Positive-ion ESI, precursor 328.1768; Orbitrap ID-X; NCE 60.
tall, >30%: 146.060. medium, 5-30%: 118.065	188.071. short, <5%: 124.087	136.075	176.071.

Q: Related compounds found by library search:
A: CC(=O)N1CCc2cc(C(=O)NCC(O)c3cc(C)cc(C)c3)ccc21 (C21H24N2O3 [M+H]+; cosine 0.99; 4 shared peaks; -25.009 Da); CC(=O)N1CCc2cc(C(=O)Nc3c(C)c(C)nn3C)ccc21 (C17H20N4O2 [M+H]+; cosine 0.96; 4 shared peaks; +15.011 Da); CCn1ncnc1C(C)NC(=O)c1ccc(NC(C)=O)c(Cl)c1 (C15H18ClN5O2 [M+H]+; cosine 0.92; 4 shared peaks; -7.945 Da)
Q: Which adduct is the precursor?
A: [M+H]+
Q: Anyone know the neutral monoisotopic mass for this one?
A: 327.1695
Q: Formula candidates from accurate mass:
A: C17H21N5O2 (0.0 ppm), C13H26FNO7 (+0.6 ppm), C14H30FNO2S2 (-2.1 ppm); 14 CHNOPSFCl formulas within 5 ppm
Q: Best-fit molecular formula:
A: C17H21N5O2
Q: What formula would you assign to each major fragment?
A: 188.071 C11H10NO2+; 146.060 C9H8NO+; 118.065 C8H8N+
Q: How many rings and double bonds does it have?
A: 10
Q: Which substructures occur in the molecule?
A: amide, benzene ring
Q: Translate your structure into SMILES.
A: CCc1nc(C(C)NC(=O)c2ccc3c(c2)CCN3C(C)=O)n[nH]1
